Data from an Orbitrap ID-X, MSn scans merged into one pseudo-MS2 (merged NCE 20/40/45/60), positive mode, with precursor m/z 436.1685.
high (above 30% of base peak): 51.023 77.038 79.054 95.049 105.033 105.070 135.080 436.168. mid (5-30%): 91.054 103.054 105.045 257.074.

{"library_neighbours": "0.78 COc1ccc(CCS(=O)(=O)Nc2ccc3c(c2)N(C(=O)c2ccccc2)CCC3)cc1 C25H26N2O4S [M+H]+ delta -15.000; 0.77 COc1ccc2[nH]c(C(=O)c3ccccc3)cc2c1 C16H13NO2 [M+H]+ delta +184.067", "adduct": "[M+H]+", "neutral_mass": "435.1617", "formula": "C24H25N3O3S", "fragments": "135.080 C9H11O+, 105.070 C8H9+, 105.033 C7H5O+, 103.054 C8H7+, 95.049 C6H7O+, 79.054 C6H7+, 77.038 C6H5+, 51.023 C4H3+", "smiles": "COc1ccccc1CCNC(=O)C1CCCc2sc(NC(=O)c3ccccc3)nc21"}
